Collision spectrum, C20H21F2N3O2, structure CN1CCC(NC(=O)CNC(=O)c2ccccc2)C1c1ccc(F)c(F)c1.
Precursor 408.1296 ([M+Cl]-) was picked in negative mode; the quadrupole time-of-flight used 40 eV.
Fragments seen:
160.0407 ... 187; 162.0771 ... 239; 177.0661 ... 1000; 251.0950 ... 21; 372.1519 ... 333; 386.0472 ... 21
